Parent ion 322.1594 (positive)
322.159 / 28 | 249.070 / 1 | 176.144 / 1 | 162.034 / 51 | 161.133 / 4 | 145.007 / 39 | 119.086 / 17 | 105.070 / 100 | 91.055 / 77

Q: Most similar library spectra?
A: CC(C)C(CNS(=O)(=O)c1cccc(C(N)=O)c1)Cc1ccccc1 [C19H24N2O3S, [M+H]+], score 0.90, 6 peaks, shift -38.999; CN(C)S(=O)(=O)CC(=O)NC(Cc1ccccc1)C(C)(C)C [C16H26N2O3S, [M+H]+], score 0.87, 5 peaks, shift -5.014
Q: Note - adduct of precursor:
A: [M+H]+
Q: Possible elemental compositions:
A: C21H20FNO (-2.4 ppm), C16H23N3O2S (+3.2 ppm), C14H25FNO4P (+5.0 ppm); 33 CHNOPSFCl formulas within 10 ppm
Q: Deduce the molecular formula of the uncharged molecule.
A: C16H23N3O2S
Q: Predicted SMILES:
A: N(CC(Cc1ccccc1)C(C)C)S(=O)(=O)c1cnn(C)c1
Q: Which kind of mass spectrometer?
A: Bruker timsTOF Pro 2
Q: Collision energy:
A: 20 eV
Q: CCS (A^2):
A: 170.5
